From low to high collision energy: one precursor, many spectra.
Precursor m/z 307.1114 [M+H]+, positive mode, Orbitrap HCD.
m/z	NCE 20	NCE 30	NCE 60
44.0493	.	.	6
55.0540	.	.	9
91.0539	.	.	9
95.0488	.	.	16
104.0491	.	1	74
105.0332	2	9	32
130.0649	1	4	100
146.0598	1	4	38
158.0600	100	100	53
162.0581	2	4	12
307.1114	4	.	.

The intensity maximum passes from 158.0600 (C10H8NO+) at low energy to 130.0649 (C9H8N+) at high energy.
Fragments: 162.0581 C6H12NO2S+; 158.0600 C10H8NO+; 146.0598 C9H8NO+; 130.0649 C9H8N+
Formula: C15H18N2O3S
Smiles: CN(Cc1cnc(-c2ccccc2)o1)C1CCS(=O)(=O)C1
